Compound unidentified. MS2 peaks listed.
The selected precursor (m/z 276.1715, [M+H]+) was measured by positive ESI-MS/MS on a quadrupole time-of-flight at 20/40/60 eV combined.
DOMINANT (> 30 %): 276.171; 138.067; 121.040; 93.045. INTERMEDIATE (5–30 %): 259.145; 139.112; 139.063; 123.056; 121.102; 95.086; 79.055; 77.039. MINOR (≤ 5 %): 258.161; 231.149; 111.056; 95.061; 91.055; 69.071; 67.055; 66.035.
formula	C15H21N3O2
name	6-(3-cyclohexylpropanamido)pyridine-2-carboxamide
smiles	NC(=O)c1cccc(NC(=O)CCC2CCCCC2)n1
